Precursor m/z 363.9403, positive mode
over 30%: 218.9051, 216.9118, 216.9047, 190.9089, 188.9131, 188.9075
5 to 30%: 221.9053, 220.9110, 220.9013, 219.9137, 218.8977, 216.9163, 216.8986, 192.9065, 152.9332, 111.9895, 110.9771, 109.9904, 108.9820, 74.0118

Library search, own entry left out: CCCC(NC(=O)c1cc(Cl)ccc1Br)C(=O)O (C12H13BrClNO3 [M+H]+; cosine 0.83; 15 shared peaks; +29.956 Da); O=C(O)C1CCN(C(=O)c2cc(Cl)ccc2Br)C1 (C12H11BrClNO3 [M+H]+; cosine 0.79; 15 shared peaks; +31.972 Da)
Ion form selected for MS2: [M+H]+
Proposed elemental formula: C12H11BrClNO3S
Please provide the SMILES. O=C(NC1(C(=O)O)CCSC1)c1ccc(Br)cc1Cl
MS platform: Bruker timsTOF Pro 2
Which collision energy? 60 eV
Collision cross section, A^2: 166.3
